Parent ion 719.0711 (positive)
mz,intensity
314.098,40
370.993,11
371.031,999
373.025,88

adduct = [2M+Na]+
neutral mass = 348.0414
formula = C13H14F2N2O3S2
instrument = Bruker timsTOF Pro 2
collision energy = 20/40/60 eV combined
ccs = 236.7
